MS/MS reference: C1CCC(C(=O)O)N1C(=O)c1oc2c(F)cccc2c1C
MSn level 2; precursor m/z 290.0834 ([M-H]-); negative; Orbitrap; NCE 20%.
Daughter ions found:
41.9981:6[CNO-] 108.0451:5[C6H6NO-] 121.0455:13[C8H6F-] 149.0404:100[C9H6FO-] 177.0353:8[C10H6FO2-] 189.0717:8 193.0302:5 246.0932:49[C14H13FNO2-] 290.0832:41[C15H13FNO4-]
